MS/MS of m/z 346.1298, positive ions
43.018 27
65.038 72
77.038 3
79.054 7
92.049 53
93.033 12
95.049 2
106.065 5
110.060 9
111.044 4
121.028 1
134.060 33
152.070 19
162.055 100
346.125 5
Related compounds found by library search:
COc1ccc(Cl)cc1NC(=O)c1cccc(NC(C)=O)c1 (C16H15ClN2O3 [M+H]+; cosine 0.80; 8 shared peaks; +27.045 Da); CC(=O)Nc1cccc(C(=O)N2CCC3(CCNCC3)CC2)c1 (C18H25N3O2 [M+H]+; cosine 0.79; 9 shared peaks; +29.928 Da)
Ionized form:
[M+H]+
What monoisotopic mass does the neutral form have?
345.1226
Candidate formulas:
C19H15N5O2 (-0.1 ppm), C14H18F3N5S (-2.8 ppm), C17H20N3O3P (-4.9 ppm); 33 CHNOPSFCl formulas within 5 ppm
Give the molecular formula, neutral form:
C19H15N5O2
Any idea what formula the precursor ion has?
C19H16N5O2+
What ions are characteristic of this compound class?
77.038 = phenyl
Please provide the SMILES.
n1ccc(-c2cccc(-c3noc(-c4cccc(NC(C)=O)c4)n3)c2)[nH]1
Assigned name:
N-(3-{3-[3-(1H-PYRAZOL-5-YL)PHENYL]-1,2,4-OXADIAZOL-5-YL}PHENYL)ACETAMIDE
Which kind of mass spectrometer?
Orbitrap ID-X, MSn scans merged into one pseudo-MS2
Which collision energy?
NCE 20/30/40/60 merged
